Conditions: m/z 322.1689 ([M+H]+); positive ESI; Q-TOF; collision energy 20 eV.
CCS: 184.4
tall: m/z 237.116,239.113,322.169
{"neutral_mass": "321.1608", "formula": "C17H24ClN3O", "fragments": "237.116 C13H18ClN2+", "rdbe": "7", "groups": "amide, tertiary amine, aniline nitrogen, benzene ring, piperazine, aryl chloride", "smiles": "Cc1ccc(Cl)cc1N1CCN(C(C)C(=O)NC2CC2)CC1", "name": "2-[4-(5-chloro-2-methylphenyl)piperazin-1-yl]-N-cyclopropylpropanamide"}
